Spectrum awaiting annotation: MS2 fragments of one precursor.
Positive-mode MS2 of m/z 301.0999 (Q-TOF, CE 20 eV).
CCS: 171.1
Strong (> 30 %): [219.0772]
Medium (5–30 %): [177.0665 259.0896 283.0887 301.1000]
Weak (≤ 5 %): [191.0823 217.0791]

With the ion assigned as [M+H]+, the free molecule has mass 301.0999 - 1.0073 = 300.0926.
Mass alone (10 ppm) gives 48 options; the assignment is C13H14F2N2O4, error +1.5 ppm, RDBE 7.
Fragment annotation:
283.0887 C13H13F2N2O3+, loss of water (H2O)
259.0896 C11H13F2N2O3+, loss of ketene (C2H2O)
Spectrum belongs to 2,2-difluoroethyl 3,5-diacetamidobenzoate (C13H14F2N2O4); structure given as CC(=O)Nc1cc(NC(C)=O)cc(C(=O)OCC(F)F)c1.
